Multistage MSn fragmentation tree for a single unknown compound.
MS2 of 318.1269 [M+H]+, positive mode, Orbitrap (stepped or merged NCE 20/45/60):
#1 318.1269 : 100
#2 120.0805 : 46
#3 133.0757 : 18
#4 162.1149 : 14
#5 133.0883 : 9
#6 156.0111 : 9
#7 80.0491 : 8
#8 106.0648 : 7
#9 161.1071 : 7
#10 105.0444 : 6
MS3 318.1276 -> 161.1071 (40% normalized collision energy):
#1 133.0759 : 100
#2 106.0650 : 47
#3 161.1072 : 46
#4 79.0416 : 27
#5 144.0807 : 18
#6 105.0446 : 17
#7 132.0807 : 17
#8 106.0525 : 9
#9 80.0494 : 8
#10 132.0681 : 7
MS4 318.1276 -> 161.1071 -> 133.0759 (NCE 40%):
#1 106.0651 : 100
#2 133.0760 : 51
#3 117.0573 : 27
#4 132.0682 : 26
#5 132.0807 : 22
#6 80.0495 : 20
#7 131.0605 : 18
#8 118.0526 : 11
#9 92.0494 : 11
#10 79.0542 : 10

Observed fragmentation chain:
C16H20N3O2S+ -(C6H7NO2S)-> C10H13N2+ -(C2H4)-> C8H9N2+
1. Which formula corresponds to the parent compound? C16H19N3O2S
2. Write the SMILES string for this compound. S(=O)(=O)(c1ccc(N)cc1)N1CCCCC1c1cccnc1
